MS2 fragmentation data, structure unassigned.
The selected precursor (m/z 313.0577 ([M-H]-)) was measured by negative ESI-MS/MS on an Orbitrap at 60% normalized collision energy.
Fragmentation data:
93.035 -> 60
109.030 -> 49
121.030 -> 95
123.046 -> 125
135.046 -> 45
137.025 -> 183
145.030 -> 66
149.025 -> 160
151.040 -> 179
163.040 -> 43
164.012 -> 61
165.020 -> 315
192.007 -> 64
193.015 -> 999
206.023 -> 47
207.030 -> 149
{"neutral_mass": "314.0638", "precursor_ion": "C13H13O9-", "fragments": "207.030 C10H7O5-, 193.015 C9H5O5-, 165.020 C8H5O4-, 151.040 C8H7O3-, 149.025 C8H5O3-, 137.025 C7H5O3-, 123.046 C7H7O2-, 121.030 C7H5O2-", "formula": "C13H14O9", "rdbe": "7", "class": "Benzenoids / Benzene and substituted derivatives", "np_class": "Shikimates and Phenylpropanoids / Coumarins / Isocoumarins", "groups": "lactone, phenol, alcohol, benzene ring", "smiles": "O=C1OC2C(OC(CO)C(O)C2O)c2c1cc(O)c(O)c2O", "name": "Norbergenin"}
